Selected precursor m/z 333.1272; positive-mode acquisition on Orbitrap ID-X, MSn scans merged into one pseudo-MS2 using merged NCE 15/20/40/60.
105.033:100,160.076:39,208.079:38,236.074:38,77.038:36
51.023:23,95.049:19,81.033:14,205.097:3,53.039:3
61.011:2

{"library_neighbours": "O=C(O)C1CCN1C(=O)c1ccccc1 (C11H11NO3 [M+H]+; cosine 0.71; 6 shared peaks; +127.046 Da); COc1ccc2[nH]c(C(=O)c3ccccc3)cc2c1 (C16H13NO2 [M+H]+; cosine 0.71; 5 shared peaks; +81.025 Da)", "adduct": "[M+H]+", "formula": "C17H20N2O3S", "precursor_ion": "C17H21N2O3S+", "rdbe": "9", "groups": "amide; thioether; benzene ring; furan", "smiles": "CSCCC(NC(=O)c1ccccc1)C(=O)NCc1ccco1", "name": "N-[1-{[(2-furylmethyl)amino]carbonyl}-3-(methylsulfanyl)propyl]benzamide"}
